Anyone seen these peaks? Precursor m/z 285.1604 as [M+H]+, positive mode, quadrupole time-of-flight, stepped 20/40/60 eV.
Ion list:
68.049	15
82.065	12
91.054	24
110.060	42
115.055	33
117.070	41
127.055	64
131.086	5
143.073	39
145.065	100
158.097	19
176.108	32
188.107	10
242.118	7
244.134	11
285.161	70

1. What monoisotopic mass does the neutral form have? 284.1525
2. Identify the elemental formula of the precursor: C17H21N2O2+
3. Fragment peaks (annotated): 176.108 C11H14NO+, 145.065 C10H9O+, 143.073 C10H9N+, 127.055 C10H7+, 117.070 C9H9+, 115.055 C9H7+, 110.060 C6H8NO+, 91.054 C7H7+
4. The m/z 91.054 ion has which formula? C7H7+
5. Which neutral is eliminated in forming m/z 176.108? C6H7NO
6. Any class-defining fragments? 91.054 = benzyl/tropylium
7. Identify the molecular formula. C17H20N2O2
8. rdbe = 9
9. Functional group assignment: amide; benzene ring
10. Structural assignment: Cc1noc(C)c1CN(C)C(=O)C1CC1c1ccccc1
11. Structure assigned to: N-[(3,5-dimethyl-1,2-oxazol-4-yl)methyl]-N-methyl-2-phenylcyclopropane-1-carboxamide
